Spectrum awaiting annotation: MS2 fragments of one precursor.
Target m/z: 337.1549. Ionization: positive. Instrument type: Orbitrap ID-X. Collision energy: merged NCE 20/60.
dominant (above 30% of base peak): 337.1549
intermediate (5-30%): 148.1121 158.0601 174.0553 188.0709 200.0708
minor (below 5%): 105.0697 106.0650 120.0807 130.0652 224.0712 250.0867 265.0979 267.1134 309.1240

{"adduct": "[M+H]+", "neutral_mass": "336.1474", "fragments": "309.1240 C18H17N2O3+; 224.0712 C14H10NO2+; 158.0601 C10H8NO+", "neutral_losses": "C2H4 (ethylene) to 309.1240", "formula": "C20H20N2O3", "np_class": "Alkaloids / Tyrosine alkaloids", "groups": "lactam, tertiary amine, benzene ring, piperidine", "smiles": "O=C1CC23C=CCN4CCC5c6cc7c(cc6N1C5(CC2)C43)OCO7", "name": "Schizozygine", "reported_from": "Schizozygia coffaeoides"}
